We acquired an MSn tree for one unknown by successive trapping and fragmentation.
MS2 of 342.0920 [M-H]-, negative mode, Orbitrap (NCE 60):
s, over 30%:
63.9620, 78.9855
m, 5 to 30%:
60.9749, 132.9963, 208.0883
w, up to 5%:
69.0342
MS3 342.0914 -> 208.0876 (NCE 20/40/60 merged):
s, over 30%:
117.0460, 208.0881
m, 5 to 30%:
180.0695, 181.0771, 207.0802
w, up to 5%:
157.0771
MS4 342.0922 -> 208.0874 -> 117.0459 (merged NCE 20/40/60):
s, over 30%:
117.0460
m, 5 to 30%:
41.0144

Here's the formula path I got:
C17H16N3O3S- -(C4H6O3S)-> C13H10N3- -(C6H5N)-> C7H5N2-
Top-ranked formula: C17H17N3O3S. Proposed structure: CS(=O)(=O)CCC(=O)Nc1ccc(-n2cnc3ccccc32)cc1.
